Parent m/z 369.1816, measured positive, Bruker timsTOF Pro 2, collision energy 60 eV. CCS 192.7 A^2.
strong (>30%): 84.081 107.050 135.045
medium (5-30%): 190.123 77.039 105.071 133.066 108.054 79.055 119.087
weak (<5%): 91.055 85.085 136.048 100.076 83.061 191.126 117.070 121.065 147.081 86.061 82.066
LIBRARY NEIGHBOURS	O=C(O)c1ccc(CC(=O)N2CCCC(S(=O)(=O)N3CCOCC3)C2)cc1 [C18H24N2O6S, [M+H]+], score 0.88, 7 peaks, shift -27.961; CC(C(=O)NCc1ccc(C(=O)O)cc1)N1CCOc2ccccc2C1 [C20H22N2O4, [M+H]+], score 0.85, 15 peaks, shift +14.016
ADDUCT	[M+H]+
FORMULA	C21H24N2O4
FRAGMENTS	190.123 C12H16NO+; 135.045 C8H7O2+; 133.066 C9H9O+; 107.050 C7H7O+; 105.071 C8H9+; 84.081 C5H10N+; 79.055 C6H7+; 77.039 C6H5+
SMILES	CC1CN(C(C)C(=O)NCc2ccc(C(=O)O)cc2)Cc2ccccc2O1
